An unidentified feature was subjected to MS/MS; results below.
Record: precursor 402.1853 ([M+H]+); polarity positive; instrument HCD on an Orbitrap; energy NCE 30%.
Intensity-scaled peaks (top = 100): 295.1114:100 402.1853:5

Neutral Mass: 401.1773
Fragments: 295.1114 C14H19N2O3S+
Formula: C21H27N3O3S
Groups: ketone; tertiary amine; aniline nitrogen; sulfonamide; benzene ring; pyridine; piperidine
Smiles: C1CC(C(=O)c2ccc(NS(C)(=O)=O)cc2)CCN1CCc1cccc(C)n1
